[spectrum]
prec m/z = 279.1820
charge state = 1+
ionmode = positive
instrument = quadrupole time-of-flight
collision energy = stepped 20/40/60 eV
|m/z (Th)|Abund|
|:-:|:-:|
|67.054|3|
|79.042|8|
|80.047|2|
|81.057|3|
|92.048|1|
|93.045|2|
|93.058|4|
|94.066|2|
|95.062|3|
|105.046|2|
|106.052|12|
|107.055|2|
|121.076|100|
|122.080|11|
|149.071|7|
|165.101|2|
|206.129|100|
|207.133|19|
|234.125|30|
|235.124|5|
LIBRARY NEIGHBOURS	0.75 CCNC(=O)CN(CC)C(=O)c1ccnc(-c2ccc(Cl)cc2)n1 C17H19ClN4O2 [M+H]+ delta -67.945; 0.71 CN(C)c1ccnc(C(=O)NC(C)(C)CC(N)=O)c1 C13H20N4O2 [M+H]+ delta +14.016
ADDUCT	[M+H]+
FORMULA	C14H22N4O2
FRAGMENTS	234.125 C12H16N3O2+; 206.129 C11H16N3O+; 149.071 C8H9N2O+; 121.076 C7H9N2+; 106.052 C6H6N2+; 95.062 C5H7N2+; 79.042 C5H5N+
SMILES	CN(C)C(=O)C(C)(C)NC(=O)c1cc(N(C)C)ccn1
